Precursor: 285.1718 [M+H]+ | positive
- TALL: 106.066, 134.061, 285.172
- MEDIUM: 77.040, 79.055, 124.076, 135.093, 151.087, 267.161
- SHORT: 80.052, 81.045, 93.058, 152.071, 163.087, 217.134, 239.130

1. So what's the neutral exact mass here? 284.1637
2. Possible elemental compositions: C13H21FN4O2 (-1.2 ppm), C16H20N4O (+2.9 ppm), C16H28S2 (+4.5 ppm); 16 CHNOPSFCl formulas within 10 ppm
3. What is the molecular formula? C16H20N4O
4. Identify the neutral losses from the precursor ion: H2O (water) to 267.161
5. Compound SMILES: Cc1cnc(C(=O)N2CCCCC2c2cn[nH]c2)c(C)c1
6. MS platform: Bruker timsTOF Pro 2
7. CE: stepped 20/40/60 eV
